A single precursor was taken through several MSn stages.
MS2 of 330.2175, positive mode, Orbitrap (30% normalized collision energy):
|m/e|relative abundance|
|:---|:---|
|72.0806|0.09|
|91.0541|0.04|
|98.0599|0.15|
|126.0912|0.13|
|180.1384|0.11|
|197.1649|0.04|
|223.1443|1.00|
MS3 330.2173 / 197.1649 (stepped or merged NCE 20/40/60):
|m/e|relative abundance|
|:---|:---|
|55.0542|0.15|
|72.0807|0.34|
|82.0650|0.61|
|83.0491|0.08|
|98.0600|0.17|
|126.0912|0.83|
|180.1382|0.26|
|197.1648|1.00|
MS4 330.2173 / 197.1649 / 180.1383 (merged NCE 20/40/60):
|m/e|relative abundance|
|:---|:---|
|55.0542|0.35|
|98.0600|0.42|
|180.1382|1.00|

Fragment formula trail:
C19H28N3O2+, minus C8H7NO gives C11H21N2O+, minus H3N gives C11H18NO+
Which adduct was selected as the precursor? [M+H]+
Proposed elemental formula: C19H27N3O2
Top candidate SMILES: c1cccc(CNC(=O)N2CCC(CC(=O)N3CCCC3)CC2)c1
